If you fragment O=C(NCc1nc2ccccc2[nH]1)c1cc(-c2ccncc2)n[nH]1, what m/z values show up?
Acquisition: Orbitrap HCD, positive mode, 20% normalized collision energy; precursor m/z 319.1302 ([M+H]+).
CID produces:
319.1307 100 C17H15N6O+
131.0605 34 C8H7N2+
148.0870 10 C8H10N3+
189.0773 3 C9H9N4O+
190.0614 2
